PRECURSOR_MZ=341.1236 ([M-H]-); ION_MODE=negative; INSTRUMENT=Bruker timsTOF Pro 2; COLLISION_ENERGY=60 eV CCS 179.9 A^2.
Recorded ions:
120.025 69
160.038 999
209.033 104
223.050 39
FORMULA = C15H17F3N4O2
PRECURSOR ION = C15H16F3N4O2-
SMILES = Cc1cc(NC(=O)NC(C)CO)n(-c2cccc(C(F)(F)F)c2)n1
